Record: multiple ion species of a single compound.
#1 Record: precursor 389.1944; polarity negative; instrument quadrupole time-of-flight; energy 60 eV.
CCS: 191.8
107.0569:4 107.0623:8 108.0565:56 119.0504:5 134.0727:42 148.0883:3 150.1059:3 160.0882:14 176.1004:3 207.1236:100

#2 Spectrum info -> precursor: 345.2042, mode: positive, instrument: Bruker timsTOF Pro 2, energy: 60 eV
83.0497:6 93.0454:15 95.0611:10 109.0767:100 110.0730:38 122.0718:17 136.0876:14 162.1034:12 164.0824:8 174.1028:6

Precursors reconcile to 344.1962 from 389.1944 as [M+HCOO]-; 344.1969 from 345.2042 as [M+H]+.
{"formula": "C17H24N6O2", "fragments": "from the [M+HCOO]- precursor, 207.1236 C10H15N4O-, 160.0882 C9H10N3-, 134.0727 C7H8N3-, 108.0565 C5H6N3-, 107.0623 C6H7N2-", "smiles": "Cc1nccc(NC2COCCC2NC(=O)Cc2cn(C)nc2C)n1"}
